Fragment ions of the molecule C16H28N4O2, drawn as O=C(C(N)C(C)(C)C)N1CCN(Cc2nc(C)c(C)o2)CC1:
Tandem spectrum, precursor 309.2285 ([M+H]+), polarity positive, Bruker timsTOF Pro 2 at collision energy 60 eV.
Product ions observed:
peaks = [(69.071, 0.07), (70.066, 0.14), (71.074, 0.05), (82.066, 0.03), (83.061, 0.03), (84.069, 0.11), (86.097, 0.70), (87.094, 0.17), (98.061, 0.03), (99.092, 1.00), (110.061, 0.82)]
Collision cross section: 171.8
